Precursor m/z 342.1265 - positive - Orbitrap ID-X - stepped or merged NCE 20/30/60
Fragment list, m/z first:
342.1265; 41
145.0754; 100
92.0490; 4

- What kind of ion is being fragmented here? [M+H]+
- Possible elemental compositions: C15H23ClF3NS (+0.1 ppm), C10H23N5O4S2 (+0.2 ppm), C18H19N3O2S (-1.7 ppm), C11H22ClFN5O2P (+2.5 ppm), C19H20NO3P (+3.4 ppm); 33 CHNOPSFCl formulas within 5 ppm
- Formula: C18H19N3O2S
- The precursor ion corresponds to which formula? C18H20N3O2S+
- List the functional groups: sulfonamide; benzene ring; imidazole
- Deduced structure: Cc1ccc(C)c(S(=O)(=O)N2CC(c3nc4ccccc4[nH]3)C2)c1
